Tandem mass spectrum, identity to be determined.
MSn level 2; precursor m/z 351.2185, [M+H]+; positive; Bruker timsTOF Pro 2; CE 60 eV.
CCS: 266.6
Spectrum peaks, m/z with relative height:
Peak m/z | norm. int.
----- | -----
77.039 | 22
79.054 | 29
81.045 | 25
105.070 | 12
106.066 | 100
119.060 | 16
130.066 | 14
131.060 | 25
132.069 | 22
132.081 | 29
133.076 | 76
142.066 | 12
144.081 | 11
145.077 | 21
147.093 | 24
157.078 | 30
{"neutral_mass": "350.2107", "precursor_ion": "C21H27N4O+", "formula": "C21H26N4O", "rdbe": "11", "groups": "amide; pyridine; pyrazole", "smiles": "Cc1cccc(CNC(=O)C2C3CCC2(c2ccnn2C2CCC2)C3)n1", "name": "1-(1-cyclobutyl-1H-pyrazol-5-yl)-N-[(6-methylpyridin-2-yl)methyl]bicyclo[2.1.1]hexane-5-carboxamide"}
